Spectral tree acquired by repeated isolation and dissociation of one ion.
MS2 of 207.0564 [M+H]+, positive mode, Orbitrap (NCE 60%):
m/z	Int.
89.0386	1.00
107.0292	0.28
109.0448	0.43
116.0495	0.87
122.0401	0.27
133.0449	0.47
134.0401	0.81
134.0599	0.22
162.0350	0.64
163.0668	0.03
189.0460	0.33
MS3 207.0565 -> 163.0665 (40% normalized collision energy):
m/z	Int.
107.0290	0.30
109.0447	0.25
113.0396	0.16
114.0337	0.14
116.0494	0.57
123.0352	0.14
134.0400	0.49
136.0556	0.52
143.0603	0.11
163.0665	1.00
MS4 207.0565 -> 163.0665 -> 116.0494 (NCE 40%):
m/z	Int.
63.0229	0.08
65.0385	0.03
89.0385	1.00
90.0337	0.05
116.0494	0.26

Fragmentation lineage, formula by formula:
C10H8FN2O2+ -(CO2)-> C9H8FN2+ -(CH2FN)-> C8H6N+
1. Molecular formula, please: C10H7FN2O2
2. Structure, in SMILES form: c1ccc(-c2[nH]ncc2C(=O)O)c(F)c1
3. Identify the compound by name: 3-(2-FLUOROPHENYL)-1H-PYRAZOLE-4-CARBOXYLIC ACID
